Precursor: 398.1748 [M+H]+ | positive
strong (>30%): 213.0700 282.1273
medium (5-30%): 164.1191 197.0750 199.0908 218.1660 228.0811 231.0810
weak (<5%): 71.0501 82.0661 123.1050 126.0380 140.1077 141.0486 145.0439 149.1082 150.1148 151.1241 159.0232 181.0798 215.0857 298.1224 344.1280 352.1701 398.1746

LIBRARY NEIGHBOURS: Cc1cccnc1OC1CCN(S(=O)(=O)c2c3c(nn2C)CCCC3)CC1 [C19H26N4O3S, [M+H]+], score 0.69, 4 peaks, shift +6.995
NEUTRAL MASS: 397.1671
FORMULA: C18H27N3O5S
SMILES: CCc1nc(S(=O)(=O)N2CCC(C3CCCO3)C2C(=O)O)cn1CC1CC1
INSTRUMENT: Bruker timsTOF Pro 2
COLLISION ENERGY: 40 eV
CCS: 194.2
